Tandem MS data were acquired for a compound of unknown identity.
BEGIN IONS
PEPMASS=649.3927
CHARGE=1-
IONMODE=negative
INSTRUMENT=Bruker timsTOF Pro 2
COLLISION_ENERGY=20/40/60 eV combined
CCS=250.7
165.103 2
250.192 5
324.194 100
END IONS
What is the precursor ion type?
[2M-H]-
Calc. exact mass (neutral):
325.2002
Composition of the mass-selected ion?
C32H53N6O8-
Product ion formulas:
324.194 C16H26N3O4-, 250.192 C14H24N3O-
Ion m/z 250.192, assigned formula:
C14H24N3O-
Q: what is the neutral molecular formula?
C16H27N3O4
Which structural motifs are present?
carboxylic acid; amide; tertiary amine; piperidine; piperazine
Which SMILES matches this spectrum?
O=C(CN1CCN(C2(C(=O)O)CCOC2)CC1)N1CCCCC1
